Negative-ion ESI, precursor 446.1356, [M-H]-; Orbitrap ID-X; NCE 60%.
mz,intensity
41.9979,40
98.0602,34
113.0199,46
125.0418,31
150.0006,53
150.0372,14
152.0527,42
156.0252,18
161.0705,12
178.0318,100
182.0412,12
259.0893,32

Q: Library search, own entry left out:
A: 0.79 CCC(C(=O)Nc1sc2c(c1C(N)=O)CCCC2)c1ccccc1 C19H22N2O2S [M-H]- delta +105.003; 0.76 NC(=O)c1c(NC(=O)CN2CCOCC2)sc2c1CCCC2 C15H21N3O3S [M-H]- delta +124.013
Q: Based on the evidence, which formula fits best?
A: C22H23F2N3O3S
Q: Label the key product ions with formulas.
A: 41.9979 CNO-
Q: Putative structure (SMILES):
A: NC(=O)c1c(NC(=O)C2CCCN(C(=O)c3cc(F)cc(F)c3)C2)sc2c1CCCC2
